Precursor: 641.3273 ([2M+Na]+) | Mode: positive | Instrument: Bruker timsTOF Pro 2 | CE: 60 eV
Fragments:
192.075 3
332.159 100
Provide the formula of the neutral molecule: C15H23N3O4. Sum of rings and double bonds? 6. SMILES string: Cc1noc(C2CC(O)CN2C(=O)CCC2CCC(C)O2)n1.
